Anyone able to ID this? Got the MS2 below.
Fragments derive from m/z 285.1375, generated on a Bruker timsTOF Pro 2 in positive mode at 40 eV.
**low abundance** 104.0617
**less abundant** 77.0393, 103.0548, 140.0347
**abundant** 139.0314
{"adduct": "[M+H]+", "formula": "C14H21ClN2O2", "smiles": "COCCN(Cc1ccc(C)c(Cl)c1)C(C)C(N)=O"}
